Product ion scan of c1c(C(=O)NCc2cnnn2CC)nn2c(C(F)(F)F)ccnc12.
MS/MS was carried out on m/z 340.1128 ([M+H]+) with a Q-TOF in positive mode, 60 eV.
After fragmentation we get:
m/e        rel_int    ion
107.010    16
114.015    56
134.022    29
139.011    16
159.017    23
166.021    18         C7H2F2N3+
186.027    22         C7H3F3N3+
214.023    100        C8H3F3N3O+
